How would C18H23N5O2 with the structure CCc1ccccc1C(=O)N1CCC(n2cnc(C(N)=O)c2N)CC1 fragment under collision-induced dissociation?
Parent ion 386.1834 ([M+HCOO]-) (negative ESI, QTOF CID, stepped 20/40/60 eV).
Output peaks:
strong (>30%): 125.046 [C4H5N4O-] 340.179 [C18H22N5O2-]
medium (5-30%): 108.020 [C4H2N3O-] 148.077 [C9H10NO-] 191.092 [C9H11N4O-]
weak (<5%): 107.035 124.038
